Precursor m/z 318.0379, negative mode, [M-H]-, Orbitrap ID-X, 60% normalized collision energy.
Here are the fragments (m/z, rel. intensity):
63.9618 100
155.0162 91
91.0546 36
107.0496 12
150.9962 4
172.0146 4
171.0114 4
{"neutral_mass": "319.0449", "precursor_ion": "C14H12N3O2S2-", "fragments": "63.9618 O2S-", "formula": "C14H13N3O2S2", "rdbe": "10", "groups": "aniline nitrogen; sulfonamide; benzene ring", "smiles": "Cc1ccc(S(=O)(=O)Nc2c(C)ccc3nsnc23)cc1", "name": "4-methyl-N-(5-methyl-2,1,3-benzothiadiazol-4-yl)benzenesulfonamide"}
